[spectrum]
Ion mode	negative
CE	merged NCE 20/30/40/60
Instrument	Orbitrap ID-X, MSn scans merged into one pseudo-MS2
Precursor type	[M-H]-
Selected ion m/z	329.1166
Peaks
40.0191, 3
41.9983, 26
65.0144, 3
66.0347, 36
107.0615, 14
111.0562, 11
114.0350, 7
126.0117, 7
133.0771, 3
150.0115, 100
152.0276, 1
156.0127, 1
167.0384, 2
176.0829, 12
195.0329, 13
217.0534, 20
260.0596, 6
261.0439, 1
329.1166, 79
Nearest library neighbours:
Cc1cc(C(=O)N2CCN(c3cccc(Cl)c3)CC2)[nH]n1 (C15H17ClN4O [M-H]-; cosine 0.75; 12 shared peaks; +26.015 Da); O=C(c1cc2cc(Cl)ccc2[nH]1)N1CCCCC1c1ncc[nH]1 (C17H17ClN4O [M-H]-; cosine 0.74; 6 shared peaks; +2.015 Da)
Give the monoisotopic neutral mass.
330.1247
Formulas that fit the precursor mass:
C16H19N4O2P (-2.1 ppm), C17H19ClN4O (-2.6 ppm), C13H25F2O3PS (+2.6 ppm), C10H18N8O3S (+4.9 ppm); 34 CHNOPSFCl formulas within 5 ppm
Deduce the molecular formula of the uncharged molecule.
C17H19ClN4O
Which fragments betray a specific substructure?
41.9983 = cyanate
Functional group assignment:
amide; aniline nitrogen; benzene ring; piperazine; pyrazole; aryl chloride
Q: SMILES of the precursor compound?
c1(Cl)ccc(N2CCN(C(=O)c3cc(C4CC4)[nH]n3)CC2)cc1
Putative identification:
1-(4-CHLOROPHENYL)-4-(3-CYCLOPROPYL-1H-PYRAZOLE-5-CARBONYL)PIPERAZINE
